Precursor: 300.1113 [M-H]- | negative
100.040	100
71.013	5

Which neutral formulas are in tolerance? C14H15N5O3 (+3.6 ppm), C10H21ClFN3O4 (-6.3 ppm), C11H25ClNO4P (-8.0 ppm); 34 CHNOPSFCl formulas within 10 ppm. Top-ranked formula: C14H15N5O3. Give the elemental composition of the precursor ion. C14H14N5O3-. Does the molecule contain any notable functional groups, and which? carboxylic acid; urea; pyridine; pyrazole. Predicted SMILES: O=C(O)C1CN(C(=O)NCc2ccnc(-n3cccn3)c2)C1. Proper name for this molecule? 1-({[2-(1H-pyrazol-1-yl)pyridin-4-yl]methyl}carbamoyl)azetidine-3-carboxylic acid. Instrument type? Bruker timsTOF Pro 2. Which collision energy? stepped 20/40/60 eV. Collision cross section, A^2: 187.2.
